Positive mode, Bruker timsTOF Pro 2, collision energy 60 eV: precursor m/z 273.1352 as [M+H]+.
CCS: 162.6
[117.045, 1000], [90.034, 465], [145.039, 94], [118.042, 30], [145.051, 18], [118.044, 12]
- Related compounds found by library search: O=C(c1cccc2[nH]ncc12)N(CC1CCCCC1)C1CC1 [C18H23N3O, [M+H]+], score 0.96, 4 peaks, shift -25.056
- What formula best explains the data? C14H16N4O2
- Please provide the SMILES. CC(=O)NC1CCN(C(=O)c2ccc3nc[nH]c3c2)C1
